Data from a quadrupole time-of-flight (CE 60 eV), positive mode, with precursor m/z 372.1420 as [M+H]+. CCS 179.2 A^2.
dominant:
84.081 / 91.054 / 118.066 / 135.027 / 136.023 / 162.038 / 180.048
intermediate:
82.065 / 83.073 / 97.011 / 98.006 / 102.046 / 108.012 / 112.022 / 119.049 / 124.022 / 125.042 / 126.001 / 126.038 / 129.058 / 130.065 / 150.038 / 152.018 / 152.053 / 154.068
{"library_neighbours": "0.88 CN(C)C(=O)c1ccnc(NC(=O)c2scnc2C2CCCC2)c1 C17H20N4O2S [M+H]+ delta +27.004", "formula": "C16H25N3O3S2", "smiles": "CN(C(=O)c1scnc1C1CCCC1)C1CCN(S(C)(=O)=O)CC1"}
